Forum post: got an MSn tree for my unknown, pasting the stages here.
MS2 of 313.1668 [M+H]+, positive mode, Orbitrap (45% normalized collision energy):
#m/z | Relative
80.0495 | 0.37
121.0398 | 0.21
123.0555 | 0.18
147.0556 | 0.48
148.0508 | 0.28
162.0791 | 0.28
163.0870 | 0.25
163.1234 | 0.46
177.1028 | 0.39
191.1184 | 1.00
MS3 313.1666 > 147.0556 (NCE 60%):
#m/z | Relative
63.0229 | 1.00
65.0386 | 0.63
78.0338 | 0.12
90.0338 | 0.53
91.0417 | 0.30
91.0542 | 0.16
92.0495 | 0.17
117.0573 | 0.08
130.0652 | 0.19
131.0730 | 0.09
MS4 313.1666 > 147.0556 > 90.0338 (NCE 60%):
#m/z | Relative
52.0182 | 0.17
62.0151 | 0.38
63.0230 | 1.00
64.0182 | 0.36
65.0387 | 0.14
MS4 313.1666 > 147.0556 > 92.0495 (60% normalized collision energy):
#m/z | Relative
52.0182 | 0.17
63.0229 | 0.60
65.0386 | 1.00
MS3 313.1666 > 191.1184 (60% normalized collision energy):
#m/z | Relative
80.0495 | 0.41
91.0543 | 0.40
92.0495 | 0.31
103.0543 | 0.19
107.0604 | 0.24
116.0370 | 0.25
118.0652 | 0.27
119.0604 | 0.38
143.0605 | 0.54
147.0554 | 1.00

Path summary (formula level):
C17H21N4O2+ -(C9H14N2O)-> C8H7N2O+ -(C2H3NO)-> C6H4N+
C17H21N4O2+ -(C9H14N2O)-> C8H7N2O+ -(C2HNO)-> C6H6N+
C17H21N4O2+ -(C6H6N2O)-> C11H15N2O+
1. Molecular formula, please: C17H20N4O2
2. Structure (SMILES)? c1cc(C(=O)NN=Cc2ccc(N(CC)CC)cc2O)ccn1
